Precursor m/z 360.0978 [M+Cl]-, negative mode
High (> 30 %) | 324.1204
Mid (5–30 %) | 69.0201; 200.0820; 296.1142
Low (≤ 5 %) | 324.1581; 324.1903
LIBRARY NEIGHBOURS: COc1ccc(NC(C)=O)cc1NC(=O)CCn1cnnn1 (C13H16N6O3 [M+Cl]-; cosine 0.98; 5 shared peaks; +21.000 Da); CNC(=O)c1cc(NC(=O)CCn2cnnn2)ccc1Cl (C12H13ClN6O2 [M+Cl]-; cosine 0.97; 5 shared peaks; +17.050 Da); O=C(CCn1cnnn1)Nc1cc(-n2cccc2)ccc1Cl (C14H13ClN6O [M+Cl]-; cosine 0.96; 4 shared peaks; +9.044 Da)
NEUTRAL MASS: 325.1287
CANDIDATE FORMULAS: C15H15N7O2 (-1.0 ppm), C13H25FNO3PS (+2.2 ppm), C13H24ClNO6 (-2.5 ppm), C12H21F2N3O3S (+3.8 ppm); 22 CHNOPSFCl formulas within 5 ppm
FORMULA: C15H15N7O2
FRAGMENTS: 324.1204 C15H14N7O2-, 200.0820 C11H10N3O-, 69.0201 CHN4-
NEUTRAL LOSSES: ClH (hydrogen chloride) to 324.1204
SMILES: O=C(c1ccc(NC(=O)CCn2cnnn2)cc1)c1nccn1C
INSTRUMENT: Orbitrap ID-X
COLLISION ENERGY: NCE 20%
